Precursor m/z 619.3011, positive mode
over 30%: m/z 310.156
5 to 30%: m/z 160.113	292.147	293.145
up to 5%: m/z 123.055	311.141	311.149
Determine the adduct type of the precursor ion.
[2M+H]+
Neutral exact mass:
309.1477
Elemental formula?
C18H19N3O2
Number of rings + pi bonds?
11
Identify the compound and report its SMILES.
c1cc(C)ccc1N1CCCC(NC(=O)c2ccncc2)C1=O
MS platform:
Bruker timsTOF Pro 2
Collision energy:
40 eV
